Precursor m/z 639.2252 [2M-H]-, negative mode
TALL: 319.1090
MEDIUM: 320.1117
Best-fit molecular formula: C19H16N2O3. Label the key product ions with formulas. 319.1090 C19H15N2O3-. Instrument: Bruker timsTOF Pro 2. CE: 20 eV. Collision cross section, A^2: 243.8.
